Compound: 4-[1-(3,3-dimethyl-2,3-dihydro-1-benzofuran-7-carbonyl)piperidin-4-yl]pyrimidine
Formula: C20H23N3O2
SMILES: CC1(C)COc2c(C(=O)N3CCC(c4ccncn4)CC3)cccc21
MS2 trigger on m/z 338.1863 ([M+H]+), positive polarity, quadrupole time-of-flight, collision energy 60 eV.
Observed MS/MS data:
strong (>30%): 133.029 175.076
medium (5-30%): 77.040 91.055 105.034 132.058 147.045
weak (<5%): 103.055 107.050 117.071 119.086 128.062 131.050
